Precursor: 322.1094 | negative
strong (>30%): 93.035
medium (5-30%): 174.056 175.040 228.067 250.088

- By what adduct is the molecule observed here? [M-H]-
- Determine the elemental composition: C19H17NO4
- Key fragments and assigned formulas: 250.088 C16H12NO2-; 228.067 C13H10NO3-; 174.056 C10H8NO2-; 93.035 C6H5O-
- Annotation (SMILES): Cc1cc(=O)oc2cc(NC(=O)C(C)Oc3ccccc3)ccc12
- What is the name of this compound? N-(4-methyl-2-oxo-2H-chromen-7-yl)-2-phenoxypropanamide
- Instrument: Orbitrap ID-X
- Which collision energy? NCE 60%
